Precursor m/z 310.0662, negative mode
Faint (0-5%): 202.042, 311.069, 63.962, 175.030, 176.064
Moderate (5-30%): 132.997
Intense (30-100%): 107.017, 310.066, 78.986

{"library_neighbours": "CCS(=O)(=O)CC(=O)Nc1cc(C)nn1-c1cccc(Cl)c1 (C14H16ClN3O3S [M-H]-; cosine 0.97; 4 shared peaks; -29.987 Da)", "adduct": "[M-H]-", "neutral_mass": "311.0740", "formula": "C13H14FN3O3S", "name": "2-(ethanesulfonyl)-N-[3-fluoro-4-(1H-pyrazol-1-yl)phenyl]acetamide", "smiles": "CCS(=O)(=O)CC(=O)Nc1ccc(-n2cccn2)c(F)c1", "instrument": "Bruker timsTOF Pro 2", "collision_energy": "20 eV", "ccs": "170.8"}
